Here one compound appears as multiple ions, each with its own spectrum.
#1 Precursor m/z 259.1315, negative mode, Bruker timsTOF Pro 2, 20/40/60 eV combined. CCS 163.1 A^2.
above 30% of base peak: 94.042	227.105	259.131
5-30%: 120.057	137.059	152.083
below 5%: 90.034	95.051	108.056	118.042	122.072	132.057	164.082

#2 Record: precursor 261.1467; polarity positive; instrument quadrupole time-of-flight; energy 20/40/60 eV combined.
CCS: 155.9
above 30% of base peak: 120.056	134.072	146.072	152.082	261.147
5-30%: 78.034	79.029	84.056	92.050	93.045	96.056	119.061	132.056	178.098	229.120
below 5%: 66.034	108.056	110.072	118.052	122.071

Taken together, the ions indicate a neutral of 260.1388 from 259.1315 as [M-H]-, 260.1394 from 261.1467 as [M+H]+.
Question: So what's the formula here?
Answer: C12H16N6O
Question: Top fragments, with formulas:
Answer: from the [M+H]+ precursor, 152.082 C7H10N3O+; 146.072 C8H8N3+; 134.072 C7H8N3+; 120.056 C6H6N3+; 93.045 C5H5N2+
Question: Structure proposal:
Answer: COC1CC(c2nc(C)n[nH]2)N(c2cnccn2)C1
